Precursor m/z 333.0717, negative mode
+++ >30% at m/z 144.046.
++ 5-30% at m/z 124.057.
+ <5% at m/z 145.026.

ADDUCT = [M-H]-
CANDIDATE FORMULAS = C16H15FN2O3S (+0.7 ppm), C11H18F3O6P (-1.0 ppm), C12H16F5O3P (+9.7 ppm); 97 CHNOPSFCl formulas within 10 ppm
FORMULA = C16H15FN2O3S
FRAGMENTS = 144.046 C9H6NO-; 124.057 C7H7FN-
SMILES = c1cc(N(C)C(=O)NC2CS(=O)(=O)c3ccccc32)ccc1F
INSTRUMENT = Bruker timsTOF Pro 2
COLLISION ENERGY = 20/40/60 eV combined
CCS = 176.0
